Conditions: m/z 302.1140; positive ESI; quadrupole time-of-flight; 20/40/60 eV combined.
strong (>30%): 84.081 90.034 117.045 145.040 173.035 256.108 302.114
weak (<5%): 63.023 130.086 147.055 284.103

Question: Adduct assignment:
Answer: [M+H]+
Question: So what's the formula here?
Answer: C15H15N3O4
Question: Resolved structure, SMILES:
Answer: O=C(O)C1CCCCN1C(=O)c1n[nH]c(=O)c2ccccc12
